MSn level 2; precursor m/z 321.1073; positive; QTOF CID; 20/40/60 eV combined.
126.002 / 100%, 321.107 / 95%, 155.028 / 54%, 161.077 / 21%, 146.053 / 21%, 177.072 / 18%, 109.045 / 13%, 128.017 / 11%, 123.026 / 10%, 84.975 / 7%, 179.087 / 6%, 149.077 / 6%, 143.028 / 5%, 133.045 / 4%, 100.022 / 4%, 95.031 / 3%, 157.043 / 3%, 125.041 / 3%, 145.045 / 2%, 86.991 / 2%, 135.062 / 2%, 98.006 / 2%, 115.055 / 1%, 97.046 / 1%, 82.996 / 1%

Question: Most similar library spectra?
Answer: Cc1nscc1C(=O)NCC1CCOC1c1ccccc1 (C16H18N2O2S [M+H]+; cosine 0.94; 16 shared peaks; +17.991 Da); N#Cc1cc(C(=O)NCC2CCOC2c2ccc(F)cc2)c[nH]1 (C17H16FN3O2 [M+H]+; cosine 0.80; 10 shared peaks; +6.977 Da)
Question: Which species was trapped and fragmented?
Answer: [M+H]+
Question: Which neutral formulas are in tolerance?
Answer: C9H17N6O5P (+0.7 ppm), C16H17FN2O2S (+1.7 ppm), C10H19F3N2O4S (-5.4 ppm), C18H15F3O2 (-7.5 ppm); 67 CHNOPSFCl formulas within 10 ppm
Question: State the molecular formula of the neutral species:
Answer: C16H17FN2O2S
Question: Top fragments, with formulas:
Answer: 179.087 C11H12FO+; 161.077 C11H10F+; 149.077 C10H10F+; 146.053 C10H7F+; 133.045 C9H6F+; 128.017 C5H6NOS+; 109.045 C7H6F+; 95.031 C6H4F+
Question: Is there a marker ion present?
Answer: 109.045 = fluorobenzyl
Question: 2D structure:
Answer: Cc1nscc1C(=O)NCC1CCOC1c1ccc(F)cc1
Question: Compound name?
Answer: N-{[(2R,3S)-2-(4-fluorophenyl)oxolan-3-yl]methyl}-3-methyl-1,2-thiazole-4-carboxamide
